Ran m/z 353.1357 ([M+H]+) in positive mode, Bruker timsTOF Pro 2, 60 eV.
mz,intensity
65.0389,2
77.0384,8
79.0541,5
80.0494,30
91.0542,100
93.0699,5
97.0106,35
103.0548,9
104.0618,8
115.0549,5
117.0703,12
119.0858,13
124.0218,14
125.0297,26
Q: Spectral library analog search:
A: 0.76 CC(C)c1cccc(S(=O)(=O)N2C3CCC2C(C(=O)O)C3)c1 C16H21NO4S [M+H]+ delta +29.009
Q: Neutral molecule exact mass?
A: 352.1279
Q: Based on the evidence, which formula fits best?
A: C17H24N2O2S2
Q: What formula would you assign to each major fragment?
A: 125.0297 C6H7NS+; 124.0218 C6H6NS+; 119.0858 C9H11+; 117.0703 C9H9+; 103.0548 C8H7+; 97.0106 C5H5S+; 91.0542 C7H7+; 77.0384 C6H5+
Q: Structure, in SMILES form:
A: CC(C)c1ccc(S(=O)(=O)NCC(c2cccs2)N(C)C)cc1
